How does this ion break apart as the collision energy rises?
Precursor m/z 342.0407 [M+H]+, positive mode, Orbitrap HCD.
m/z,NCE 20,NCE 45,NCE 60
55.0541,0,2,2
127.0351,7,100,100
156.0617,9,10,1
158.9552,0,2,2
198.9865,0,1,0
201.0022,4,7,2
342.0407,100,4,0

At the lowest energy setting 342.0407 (C14H15BrF2N3+) is the base peak; at the highest, 127.0351 (C7H5F2+) is.
Question: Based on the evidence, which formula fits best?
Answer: C14H14BrF2N3
Question: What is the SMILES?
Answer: Fc1ccc(CN2CC(Cn3cc(Br)cn3)C2)cc1F
